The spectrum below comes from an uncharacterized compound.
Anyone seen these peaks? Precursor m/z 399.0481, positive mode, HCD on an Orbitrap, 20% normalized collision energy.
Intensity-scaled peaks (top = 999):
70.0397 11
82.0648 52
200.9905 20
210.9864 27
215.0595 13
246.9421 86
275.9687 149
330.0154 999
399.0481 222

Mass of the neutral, [M+H]+ basis: 399.0481 - 1.0073 = 398.0408 Da
Elemental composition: C15H19BrN4O2S, -1.0 ppm, RDBE 8.
Observed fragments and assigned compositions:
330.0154 C13H17BrNO2S+, loss of C2H3N3
275.9687 C9H11BrNO2S+, loss of C6H9N3
246.9421 C8H8BrO2S+, loss of C7H12N4
82.0648 C5H8N+, loss of C10H12BrN3O2S
Substructure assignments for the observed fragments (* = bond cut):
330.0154 *C1CCCN(S(=O)(=O)c2c(C)cc(Br)cc2C)C1
246.9421 *S(=O)(=O)c1c(C)cc(Br)cc1C
82.0648 *C1CCCN(*)C1
With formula C15H19BrN4O2S, the structure that explains the spectrum is O=S(=O)(c1c(C)cc(Br)cc1C)N1CCCC(n2cncn2)C1.
